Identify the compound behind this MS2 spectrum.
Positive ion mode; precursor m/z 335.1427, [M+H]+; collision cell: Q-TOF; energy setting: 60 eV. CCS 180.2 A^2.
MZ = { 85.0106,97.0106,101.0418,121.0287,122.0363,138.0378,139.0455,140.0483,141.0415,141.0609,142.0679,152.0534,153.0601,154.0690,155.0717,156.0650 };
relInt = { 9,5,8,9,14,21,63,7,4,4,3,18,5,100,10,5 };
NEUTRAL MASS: 334.1351
PRECURSOR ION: C17H23N2O3S+
FORMULA: C17H22N2O3S
SMILES: CCc1nc(CCNC(=O)COc2ccccc2OC)sc1C
NAME: N-[2-(4-ethyl-5-methyl-1,3-thiazol-2-yl)ethyl]-2-(2-methoxyphenoxy)acetamide
